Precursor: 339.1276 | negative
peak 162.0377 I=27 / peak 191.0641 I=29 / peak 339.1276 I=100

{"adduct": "[M-H]-", "formula": "C18H20N4OS", "fragments": "191.0641 C10H11N2S-, 162.0377 C9H8NS-", "smiles": "Cc1ccc(C)c2sc(N(C)CC(=O)NCc3cccnc3)nc12", "instrument": "Orbitrap ID-X", "collision_energy": "20% (normalized)"}
